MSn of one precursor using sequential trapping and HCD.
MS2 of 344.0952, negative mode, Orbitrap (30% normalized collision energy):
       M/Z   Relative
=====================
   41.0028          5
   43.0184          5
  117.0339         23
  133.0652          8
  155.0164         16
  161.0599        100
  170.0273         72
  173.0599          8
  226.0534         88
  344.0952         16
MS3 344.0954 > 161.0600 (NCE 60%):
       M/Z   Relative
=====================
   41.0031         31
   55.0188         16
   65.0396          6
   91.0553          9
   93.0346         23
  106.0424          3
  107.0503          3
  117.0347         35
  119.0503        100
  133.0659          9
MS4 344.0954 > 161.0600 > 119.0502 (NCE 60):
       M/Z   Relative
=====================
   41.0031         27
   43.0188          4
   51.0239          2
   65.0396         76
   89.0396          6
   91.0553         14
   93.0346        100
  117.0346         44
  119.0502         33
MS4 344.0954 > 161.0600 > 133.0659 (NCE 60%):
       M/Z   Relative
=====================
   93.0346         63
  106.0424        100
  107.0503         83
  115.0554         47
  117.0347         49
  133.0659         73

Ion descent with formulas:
C18H18NO4S- -(C8H9NO2S)-> C10H9O2- -(C2H2O)-> C8H7O-
C18H18NO4S- -(C8H9NO2S)-> C10H9O2- -(CO)-> C9H9O-
Q: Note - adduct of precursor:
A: [M-H]-
Q: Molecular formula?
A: C18H19NO4S
Q: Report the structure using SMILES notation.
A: c12ccccc1cc(C(O)CCNS(=O)(=O)c1cccc(C)c1)o2
